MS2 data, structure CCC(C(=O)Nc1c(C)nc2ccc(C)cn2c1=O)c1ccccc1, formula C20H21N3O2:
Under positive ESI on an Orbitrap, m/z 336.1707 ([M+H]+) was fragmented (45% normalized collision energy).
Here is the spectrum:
91.0540;0.70 "C7H7+"|110.0598;0.04|119.0853;0.18 "C9H11+"|133.0758;0.05 "C8H9N2+"|135.0917;0.06|145.0758;0.13 "C9H9N2+"|147.0915;1.00 "C9H11N2+"|162.1024;0.05 "C9H12N3+"|190.0973;0.45 "C10H12N3O+"|200.0817;0.09 "C11H10N3O+"|292.1809;0.05 "C19H22N3+"|336.1704;0.15 "C20H22N3O2+"
